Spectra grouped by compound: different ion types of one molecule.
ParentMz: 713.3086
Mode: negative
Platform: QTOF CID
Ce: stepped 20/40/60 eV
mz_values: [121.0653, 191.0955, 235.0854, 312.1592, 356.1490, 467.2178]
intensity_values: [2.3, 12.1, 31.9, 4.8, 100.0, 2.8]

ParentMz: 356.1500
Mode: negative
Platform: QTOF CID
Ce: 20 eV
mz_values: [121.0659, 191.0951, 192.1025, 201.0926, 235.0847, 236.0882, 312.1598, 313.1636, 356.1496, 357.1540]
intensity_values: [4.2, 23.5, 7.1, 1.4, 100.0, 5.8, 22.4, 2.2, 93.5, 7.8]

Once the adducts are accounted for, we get 357.1579 from 713.3086 as [2M-H]-; 357.1573 from 356.1500 as [M-H]-.
formula	C20H23NO5
fragments	from the [M-H]- precursor, 312.1598 C19H22NO3-; 235.0847 C12H13NO4-; 192.1025 C11H14NO2-; 191.0951 C11H13NO2-; 121.0659 C8H9O-
smiles	OC(=O)C1CCCN(C(=O)c2ccc(COc3ccc(C)cc3C)o2)C1
